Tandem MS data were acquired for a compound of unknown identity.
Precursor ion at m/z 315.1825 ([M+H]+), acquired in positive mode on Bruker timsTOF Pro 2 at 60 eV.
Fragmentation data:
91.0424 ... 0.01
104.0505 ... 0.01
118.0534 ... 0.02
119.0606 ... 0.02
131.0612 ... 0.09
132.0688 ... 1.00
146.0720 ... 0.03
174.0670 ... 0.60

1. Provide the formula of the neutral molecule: C17H22N4O2
2. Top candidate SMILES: O=C(NCc1ccn2ccnc2c1)N1CCOC2(CCCC2)C1
